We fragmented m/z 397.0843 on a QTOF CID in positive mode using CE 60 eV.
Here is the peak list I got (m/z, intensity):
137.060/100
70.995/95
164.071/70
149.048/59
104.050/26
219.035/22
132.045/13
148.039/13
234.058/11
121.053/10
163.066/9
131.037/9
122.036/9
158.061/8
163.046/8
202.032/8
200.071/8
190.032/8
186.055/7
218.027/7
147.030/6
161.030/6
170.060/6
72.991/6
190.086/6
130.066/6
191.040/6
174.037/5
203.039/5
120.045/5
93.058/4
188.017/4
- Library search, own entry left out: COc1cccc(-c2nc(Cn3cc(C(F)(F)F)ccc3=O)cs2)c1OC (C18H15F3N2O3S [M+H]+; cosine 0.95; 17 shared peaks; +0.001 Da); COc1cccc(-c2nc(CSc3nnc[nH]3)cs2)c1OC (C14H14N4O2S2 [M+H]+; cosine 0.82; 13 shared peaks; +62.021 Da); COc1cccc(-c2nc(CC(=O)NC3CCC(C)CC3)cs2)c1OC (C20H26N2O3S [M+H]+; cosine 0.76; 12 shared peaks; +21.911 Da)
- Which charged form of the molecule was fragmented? [M+H]+
- Candidate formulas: C22H17ClO5 (+1.4 ppm), C11H15F2N6O6P (+2.9 ppm), C18H15F3N2O3S (+3.7 ppm); 226 CHNOPSFCl formulas within 10 ppm
- Write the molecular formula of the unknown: C18H15F3N2O3S
- Fragmentation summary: 234.058 C12H12NO2S+; 137.060 C8H9O2+; 122.036 C7H6O2+
- What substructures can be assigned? methoxy, benzene ring, pyridine, thiazole, trifluoromethyl
- Structure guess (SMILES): COc1cccc(-c2nc(Cn3cccc(C(F)(F)F)c3=O)cs2)c1OC
